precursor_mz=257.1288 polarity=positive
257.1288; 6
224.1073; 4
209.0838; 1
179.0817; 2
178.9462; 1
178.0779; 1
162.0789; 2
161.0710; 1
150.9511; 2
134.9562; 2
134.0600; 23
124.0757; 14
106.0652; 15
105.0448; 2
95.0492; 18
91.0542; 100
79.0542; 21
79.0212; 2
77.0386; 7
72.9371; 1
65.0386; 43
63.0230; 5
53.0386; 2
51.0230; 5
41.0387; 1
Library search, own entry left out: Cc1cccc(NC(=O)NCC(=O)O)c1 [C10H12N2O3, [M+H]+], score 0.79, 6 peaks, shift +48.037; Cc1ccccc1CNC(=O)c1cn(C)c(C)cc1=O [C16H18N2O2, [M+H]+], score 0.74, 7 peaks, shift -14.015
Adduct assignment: [M+H]+
Formula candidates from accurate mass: C15H16N2O2 (+1.4 ppm), C7H20N4O4S (+3.9 ppm), C10H17ClN6 (+4.7 ppm); 10 CHNOPSFCl formulas within 5 ppm
MolecularFormula: C15H16N2O2
What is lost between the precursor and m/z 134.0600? C7H9NO
Canonical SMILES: Cc1ccc(C(=O)NO)cc1NCc1ccccc1
What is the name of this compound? TH34
Instrument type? Orbitrap ID-X, MSn scans merged into one pseudo-MS2
Energy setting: NCE 15/20/40/60 merged
